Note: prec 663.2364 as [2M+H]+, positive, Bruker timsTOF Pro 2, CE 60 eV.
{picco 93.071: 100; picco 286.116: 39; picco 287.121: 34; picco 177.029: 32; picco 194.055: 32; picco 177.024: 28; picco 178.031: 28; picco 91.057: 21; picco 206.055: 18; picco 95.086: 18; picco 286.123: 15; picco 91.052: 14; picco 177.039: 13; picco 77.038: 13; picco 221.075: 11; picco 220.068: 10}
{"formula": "C14H16F3N3O3", "smiles": "C1C(C(=O)O)CC2CC(NC(=O)c3[nH]nc(C(F)(F)F)c3C)C12"}
